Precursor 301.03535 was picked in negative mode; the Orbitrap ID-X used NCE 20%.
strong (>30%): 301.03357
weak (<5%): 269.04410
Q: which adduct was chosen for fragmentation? [M-H]-
Candidate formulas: C15H10O7 (-0.1 ppm), C7H11F5O7 (+0.4 ppm), C13H12F2O4S (+0.6 ppm), C15H14Cl2F2 (-4.8 ppm), C13H16Cl2N2S (+5.0 ppm); 37 CHNOPSFCl formulas within 5 ppm
Based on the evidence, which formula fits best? C15H10O7
Class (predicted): Phenylpropanoids and polyketides / Aurone flavonoids
Anyone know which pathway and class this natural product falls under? Shikimates and Phenylpropanoids / Flavonoids
Functional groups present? ketone; phenol; benzene ring
What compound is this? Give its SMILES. O=C1C(=Cc2cc(O)c(O)c(O)c2)Oc2cc(O)cc(O)c21
Molecule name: Bracteatin
